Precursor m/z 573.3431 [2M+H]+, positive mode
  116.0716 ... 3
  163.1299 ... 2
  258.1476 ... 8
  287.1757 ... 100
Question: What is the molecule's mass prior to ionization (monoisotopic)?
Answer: 286.1681
Question: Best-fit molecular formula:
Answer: C17H22N2O2
Question: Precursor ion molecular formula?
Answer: C34H45N4O4+
Question: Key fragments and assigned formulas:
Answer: 287.1757 C17H23N2O2+; 258.1476 C16H20NO2+
Question: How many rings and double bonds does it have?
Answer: 8
Question: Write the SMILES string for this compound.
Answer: O=C1CCC(C(=O)N2CCCC2Cc2ccccc2)CN1
Question: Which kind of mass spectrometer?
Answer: Bruker timsTOF Pro 2
Question: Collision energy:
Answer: 40 eV
Question: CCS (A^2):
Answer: 231.0
